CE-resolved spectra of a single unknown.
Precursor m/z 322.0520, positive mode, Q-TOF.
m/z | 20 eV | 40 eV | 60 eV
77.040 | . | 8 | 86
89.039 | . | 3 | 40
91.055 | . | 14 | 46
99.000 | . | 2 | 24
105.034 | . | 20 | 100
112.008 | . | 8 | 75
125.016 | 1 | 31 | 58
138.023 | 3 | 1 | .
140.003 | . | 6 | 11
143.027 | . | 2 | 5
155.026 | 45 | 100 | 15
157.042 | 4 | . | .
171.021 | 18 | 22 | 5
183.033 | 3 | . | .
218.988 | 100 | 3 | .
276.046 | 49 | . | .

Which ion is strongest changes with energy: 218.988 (C8H8ClO3S+) at the low end, 105.034 (C7H5O+) at the high end.
Which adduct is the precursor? [M+H]+. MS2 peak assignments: 276.046 C11H15ClNO3S+, 218.988 C8H8ClO3S+, 155.026 C8H8ClO+, 125.016 C7H6Cl+, 105.034 C7H5O+, 91.055 C7H7+, 89.039 C7H5+, 77.040 C6H5+. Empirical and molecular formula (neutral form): C12H16ClNO5S. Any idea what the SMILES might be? COc1cc(C)c(S(=O)(=O)N(C)C(C)C(=O)O)cc1Cl.
